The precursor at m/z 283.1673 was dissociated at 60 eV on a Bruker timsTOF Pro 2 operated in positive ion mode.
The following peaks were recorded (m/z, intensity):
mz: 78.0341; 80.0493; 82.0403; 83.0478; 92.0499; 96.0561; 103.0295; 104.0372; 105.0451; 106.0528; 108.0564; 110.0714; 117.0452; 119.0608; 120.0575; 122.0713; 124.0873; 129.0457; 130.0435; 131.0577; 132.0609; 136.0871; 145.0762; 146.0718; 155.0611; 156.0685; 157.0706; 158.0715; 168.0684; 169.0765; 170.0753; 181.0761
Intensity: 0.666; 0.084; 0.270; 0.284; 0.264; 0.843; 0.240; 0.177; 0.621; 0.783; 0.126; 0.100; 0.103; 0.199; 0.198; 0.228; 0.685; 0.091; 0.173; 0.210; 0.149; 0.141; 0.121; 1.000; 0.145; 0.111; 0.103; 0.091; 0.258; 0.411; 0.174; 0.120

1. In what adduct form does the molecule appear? [M+H]+
2. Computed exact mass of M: 282.1593
3. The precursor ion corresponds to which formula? C15H19N6+
4. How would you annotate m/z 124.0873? C6H10N3+
5. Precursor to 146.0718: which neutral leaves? C7H11N3
6. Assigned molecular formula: C15H18N6
7. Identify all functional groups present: aniline nitrogen, nitrile, pyridine, piperidine
8. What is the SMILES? CCn1cnnc1C1CCCN(c2cccnc2C#N)C1
